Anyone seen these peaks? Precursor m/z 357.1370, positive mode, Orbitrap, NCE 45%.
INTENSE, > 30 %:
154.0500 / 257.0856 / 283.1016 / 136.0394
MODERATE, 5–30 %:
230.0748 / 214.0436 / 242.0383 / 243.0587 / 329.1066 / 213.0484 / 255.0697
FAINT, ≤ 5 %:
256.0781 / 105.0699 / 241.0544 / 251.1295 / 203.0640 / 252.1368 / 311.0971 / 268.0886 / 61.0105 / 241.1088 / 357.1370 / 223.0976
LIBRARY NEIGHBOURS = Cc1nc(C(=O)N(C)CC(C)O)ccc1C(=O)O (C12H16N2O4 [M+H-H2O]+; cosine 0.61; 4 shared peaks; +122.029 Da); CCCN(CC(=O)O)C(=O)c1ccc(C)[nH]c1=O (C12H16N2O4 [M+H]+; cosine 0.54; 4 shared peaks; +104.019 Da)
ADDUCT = [M+H]+
CANDIDATE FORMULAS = C14H25FO7S (-2.2 ppm), C10H19ClF2N8O2 (+2.7 ppm), C18H20N4O2S (-2.7 ppm), C9H22FN8O2PS (-3.0 ppm), C15H22Cl2N6 (+4.0 ppm); 42 CHNOPSFCl formulas within 5 ppm
FORMULA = C18H20N4O2S
FRAGMENTS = 329.1066 C16H17N4O2S+, 283.1016 C15H15N4S+, 257.0856 C13H13N4S+, 255.0697 C13H11N4S+, 105.0699 C8H9+
RDBE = 11
